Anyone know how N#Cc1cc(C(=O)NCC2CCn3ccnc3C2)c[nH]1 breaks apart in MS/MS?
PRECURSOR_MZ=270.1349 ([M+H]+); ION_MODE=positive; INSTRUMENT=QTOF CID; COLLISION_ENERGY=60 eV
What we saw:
81.0450,34[C4H5N2+]  82.0531,10[C4H6N2+]  91.0295,41[C5H3N2+]  95.0608,9[C5H7N2+]  106.0528,21[C6H6N2+]  107.0607,22[C6H7N2+]  119.0245,100[C6H3N2O+]  119.0609,38[C7H7N2+]  120.0683,24[C7H8N2+]  121.0764,81[C7H9N2+]  133.0761,9[C8H9N2+]  135.0923,38[C8H11N2+]
Ion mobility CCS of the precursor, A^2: 167.2
